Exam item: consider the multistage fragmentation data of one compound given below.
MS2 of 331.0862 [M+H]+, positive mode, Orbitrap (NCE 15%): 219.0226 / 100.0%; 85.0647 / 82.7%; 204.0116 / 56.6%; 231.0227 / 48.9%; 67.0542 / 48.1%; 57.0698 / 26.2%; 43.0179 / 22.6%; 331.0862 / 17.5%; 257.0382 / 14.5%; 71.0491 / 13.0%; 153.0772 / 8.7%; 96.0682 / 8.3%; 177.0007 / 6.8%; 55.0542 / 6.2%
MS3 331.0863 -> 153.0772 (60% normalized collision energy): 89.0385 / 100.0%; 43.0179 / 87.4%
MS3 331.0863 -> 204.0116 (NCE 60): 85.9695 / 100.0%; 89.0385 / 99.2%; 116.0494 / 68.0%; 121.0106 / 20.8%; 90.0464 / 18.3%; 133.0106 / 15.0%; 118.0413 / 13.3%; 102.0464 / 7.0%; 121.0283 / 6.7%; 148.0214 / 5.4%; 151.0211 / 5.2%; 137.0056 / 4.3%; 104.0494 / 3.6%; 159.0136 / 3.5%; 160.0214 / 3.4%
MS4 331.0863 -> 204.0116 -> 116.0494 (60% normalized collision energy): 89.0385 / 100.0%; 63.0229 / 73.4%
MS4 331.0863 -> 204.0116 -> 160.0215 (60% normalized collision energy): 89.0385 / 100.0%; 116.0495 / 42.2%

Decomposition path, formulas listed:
C15H15N4O3S+ -(C9H6O2S)-> C6H9N4O+
{"formula": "C15H14N4O3S", "smiles": "O=c1cc(Sc2nnnn2CC2CCCO2)c2ccccc2o1"}
